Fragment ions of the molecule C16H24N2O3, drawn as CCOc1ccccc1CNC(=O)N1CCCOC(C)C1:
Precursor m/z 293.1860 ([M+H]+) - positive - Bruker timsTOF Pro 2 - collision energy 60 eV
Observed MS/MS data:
> 30 %: [91.0548]
5–30 %: [77.0388,107.0496,79.0546,65.0391,115.0548]
≤ 5 %: [98.0968,105.0708,72.0810,70.0660,135.0809]
CCS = 170.1
